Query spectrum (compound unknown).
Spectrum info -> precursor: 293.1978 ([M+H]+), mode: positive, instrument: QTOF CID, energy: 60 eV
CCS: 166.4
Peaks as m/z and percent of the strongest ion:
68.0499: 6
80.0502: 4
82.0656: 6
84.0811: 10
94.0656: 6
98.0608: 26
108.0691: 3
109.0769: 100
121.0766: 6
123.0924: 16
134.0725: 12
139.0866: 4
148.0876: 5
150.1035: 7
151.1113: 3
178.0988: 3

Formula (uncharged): C15H24N4O2
Which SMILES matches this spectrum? Cc1n[nH]c(C)c1C1COCCN1CC(=O)N(C)C1CC1
